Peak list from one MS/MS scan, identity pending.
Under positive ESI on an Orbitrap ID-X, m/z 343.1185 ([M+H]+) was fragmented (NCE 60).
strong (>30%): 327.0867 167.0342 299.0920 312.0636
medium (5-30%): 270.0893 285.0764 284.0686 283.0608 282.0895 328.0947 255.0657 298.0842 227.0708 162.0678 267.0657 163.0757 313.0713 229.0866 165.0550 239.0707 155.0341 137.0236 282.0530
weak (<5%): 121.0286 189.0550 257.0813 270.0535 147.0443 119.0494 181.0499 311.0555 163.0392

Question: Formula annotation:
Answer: C19H18O6
Question: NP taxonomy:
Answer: Shikimates and Phenylpropanoids / Flavonoids
Question: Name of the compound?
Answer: 5,7,3',4'-Tetramethoxyflavone
Question: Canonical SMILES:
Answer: c1(-c2cc(=O)c3c(OC)cc(OC)cc3o2)ccc(OC)c(OC)c1
Question: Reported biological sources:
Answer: Kaempferia parviflora, Boesenbergia rotunda, Piper porphyrophyllum, Piper cubeba
